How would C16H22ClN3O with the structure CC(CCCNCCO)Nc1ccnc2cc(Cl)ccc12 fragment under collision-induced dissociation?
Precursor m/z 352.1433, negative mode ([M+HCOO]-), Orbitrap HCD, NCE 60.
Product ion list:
- big peaks (over 30%): 44.9976, 177.0215
- mid-size peaks (5 to 30%): 203.0374 [C11H8ClN2-], 306.1369 [C16H21ClN3O-]
- small peaks (up to 5%): 162.0106
